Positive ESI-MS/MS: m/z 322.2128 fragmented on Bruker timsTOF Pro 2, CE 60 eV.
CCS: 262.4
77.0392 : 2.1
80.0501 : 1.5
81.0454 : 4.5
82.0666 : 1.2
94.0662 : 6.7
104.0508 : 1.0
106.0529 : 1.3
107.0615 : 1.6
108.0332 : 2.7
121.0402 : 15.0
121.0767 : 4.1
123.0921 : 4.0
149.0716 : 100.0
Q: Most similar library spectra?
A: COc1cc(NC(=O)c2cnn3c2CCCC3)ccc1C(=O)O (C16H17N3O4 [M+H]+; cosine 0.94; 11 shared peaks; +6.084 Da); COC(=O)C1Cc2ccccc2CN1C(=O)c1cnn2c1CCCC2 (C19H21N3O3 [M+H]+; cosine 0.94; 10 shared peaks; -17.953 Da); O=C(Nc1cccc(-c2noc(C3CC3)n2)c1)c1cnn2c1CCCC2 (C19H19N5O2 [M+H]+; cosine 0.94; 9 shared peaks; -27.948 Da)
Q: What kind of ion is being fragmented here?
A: [M+H]+
Q: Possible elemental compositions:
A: C17H27N3O3 (+0.9 ppm), C12H28ClN7O (+3.5 ppm), C16H32ClNO3 (-4.8 ppm), C17H30ClF2N (+6.3 ppm), C15H26F3N3O (+8.5 ppm); 15 CHNOPSFCl formulas within 10 ppm
Q: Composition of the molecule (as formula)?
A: C17H27N3O3
Q: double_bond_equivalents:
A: 6
Q: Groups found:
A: amide, alcohol, pyrazole
Q: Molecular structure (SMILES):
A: CCOC1CC(O)(CNC(=O)c2cnn3c2CCCC3)C1(C)C
Q: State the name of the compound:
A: N-[(3-ethoxy-1-hydroxy-2,2-dimethylcyclobutyl)methyl]-4H,5H,6H,7H-pyrazolo[1,5-a]pyridine-3-carboxamide
